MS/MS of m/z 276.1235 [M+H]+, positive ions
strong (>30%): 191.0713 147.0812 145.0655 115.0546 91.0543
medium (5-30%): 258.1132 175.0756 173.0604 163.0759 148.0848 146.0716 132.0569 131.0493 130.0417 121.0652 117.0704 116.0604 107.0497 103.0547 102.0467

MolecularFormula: C15H17NO4. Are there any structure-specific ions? 91.0543 = benzyl/tropylium. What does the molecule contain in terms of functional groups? carboxylic acid, lactam, methoxy, benzene ring. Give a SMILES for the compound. C1(C(=O)O)CC(=O)N(C2CC2)C1c1ccc(OC)cc1. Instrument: Bruker timsTOF Pro 2. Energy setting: 20/40/60 eV combined. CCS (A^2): 163.2.
